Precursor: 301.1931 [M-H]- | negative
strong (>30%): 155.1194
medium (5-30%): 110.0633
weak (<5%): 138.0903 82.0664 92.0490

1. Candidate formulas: C18H26N2O2 (+3.1 ppm), C8H24F2N8O2 (+4.5 ppm), C11H23FN8O (+8.2 ppm), C15H27F5 (-9.6 ppm); 12 CHNOPSFCl formulas within 10 ppm
2. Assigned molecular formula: C18H26N2O2
3. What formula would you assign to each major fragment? 155.1194 C8H15N2O-, 110.0633 C6H8NO-
4. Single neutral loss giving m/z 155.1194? C10H10O
5. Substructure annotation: amide, benzene ring
6. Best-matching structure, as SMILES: CCNC(=O)C1(NC(=O)CC(C)c2ccccc2)CCCC1
7. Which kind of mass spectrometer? Bruker timsTOF Pro 2
8. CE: 40 eV
9. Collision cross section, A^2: 179.2
